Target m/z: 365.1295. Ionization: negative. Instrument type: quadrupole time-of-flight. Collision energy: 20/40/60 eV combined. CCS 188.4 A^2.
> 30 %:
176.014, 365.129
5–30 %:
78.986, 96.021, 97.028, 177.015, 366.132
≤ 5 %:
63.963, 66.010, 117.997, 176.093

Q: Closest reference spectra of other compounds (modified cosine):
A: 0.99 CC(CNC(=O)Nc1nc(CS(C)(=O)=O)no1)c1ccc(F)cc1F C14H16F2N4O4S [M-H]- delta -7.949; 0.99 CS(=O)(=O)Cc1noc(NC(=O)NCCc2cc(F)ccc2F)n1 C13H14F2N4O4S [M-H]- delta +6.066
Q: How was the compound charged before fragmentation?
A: [M-H]-
Q: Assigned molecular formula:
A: C16H22N4O4S
Q: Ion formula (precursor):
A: C16H21N4O4S-
Q: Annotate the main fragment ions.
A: 176.014 C4H6N3O3S-, 96.021 C3H2N3O-, 78.986 CH3O2S-
Q: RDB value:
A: 8
Q: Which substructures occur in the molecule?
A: sulfone; urea; benzene ring
Q: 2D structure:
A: Cc1cc(C)c(CCNC(=O)Nc2nc(CS(C)(=O)=O)no2)c(C)c1
